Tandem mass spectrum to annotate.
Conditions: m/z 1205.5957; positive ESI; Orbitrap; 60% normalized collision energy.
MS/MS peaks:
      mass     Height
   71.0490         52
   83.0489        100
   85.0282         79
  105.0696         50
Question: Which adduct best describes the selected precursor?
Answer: [M+H-H2O]+
Question: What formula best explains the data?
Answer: C58H94O27
Question: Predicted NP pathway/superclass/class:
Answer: Terpenoids > Triterpenoids > Oleanane triterpenoids
Question: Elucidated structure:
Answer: CC1OC(OC2C(O)COC(OC3C(C)OC(OC4C(OC(=O)C56CCC(C)(C)CC5C5=CCC7C8(C)CC(O)C(OC9OC(CO)C(O)C(O)C9O)C(C)(CO)C8C(O)CC7(C)C5(C)CC6)OCC(O)C4O)C(O)C3O)C2O)C(O)C(O)C1O
Question: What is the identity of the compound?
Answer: Mi-saponin A
